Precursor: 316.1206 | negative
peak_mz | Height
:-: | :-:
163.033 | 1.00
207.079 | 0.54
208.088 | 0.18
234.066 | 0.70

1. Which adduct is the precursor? [M-H]-
2. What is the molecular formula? C18H15N5O
3. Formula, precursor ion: C18H14N5O-
4. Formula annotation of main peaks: 234.066 C14H8N3O-; 208.088 C13H10N3-; 207.079 C13H9N3-
5. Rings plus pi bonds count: 14
6. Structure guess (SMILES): c12ccccc1[nH]c(-c1ccc(NC(=O)c3ccn(C)n3)cc1)n2
7. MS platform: Orbitrap ID-X
8. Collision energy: NCE 60%
